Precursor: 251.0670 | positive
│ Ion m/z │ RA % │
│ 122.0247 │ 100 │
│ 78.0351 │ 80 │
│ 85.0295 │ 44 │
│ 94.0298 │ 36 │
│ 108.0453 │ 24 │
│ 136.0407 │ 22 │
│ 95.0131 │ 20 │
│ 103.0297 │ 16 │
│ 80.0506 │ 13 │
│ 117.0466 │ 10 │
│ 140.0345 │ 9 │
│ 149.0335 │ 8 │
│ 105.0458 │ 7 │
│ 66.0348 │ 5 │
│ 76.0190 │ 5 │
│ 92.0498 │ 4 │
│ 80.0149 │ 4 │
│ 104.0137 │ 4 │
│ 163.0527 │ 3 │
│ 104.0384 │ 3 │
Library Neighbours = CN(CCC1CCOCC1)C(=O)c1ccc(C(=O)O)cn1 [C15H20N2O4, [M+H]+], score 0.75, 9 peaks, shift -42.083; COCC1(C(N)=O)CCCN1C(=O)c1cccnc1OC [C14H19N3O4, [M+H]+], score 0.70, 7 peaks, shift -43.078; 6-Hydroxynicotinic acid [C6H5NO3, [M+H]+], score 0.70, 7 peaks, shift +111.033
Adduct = [M+H]+
Candidate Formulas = C10H16FO2PS (+1.8 ppm), C11H10N2O5 (+3.0 ppm), C9H7FN6O2 (-6.9 ppm); 25 CHNOPSFCl formulas within 10 ppm
Formula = C11H10N2O5
Groups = carboxylic acid; lactone; amide; pyridine
Smiles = C(=O)(O)c1ccc(C(=O)NC2COC(=O)C2)nc1
Instrument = Bruker timsTOF Pro 2
Collision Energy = 60 eV
Ccs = 153.7
